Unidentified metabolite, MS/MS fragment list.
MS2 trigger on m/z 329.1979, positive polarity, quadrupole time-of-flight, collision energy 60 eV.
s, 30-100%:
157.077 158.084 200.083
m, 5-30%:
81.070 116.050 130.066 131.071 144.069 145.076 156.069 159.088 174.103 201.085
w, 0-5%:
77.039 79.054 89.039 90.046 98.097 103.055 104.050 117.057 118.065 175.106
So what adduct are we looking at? [M+H]+. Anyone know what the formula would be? C18H24N4O2. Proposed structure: C1CCC(OC)C(NC(=O)NCc2cccc(-n3ccnc3)c2)C1. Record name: 1-{[3-(1H-imidazol-1-yl)phenyl]methyl}-3-(2-methoxycyclohexyl)urea.
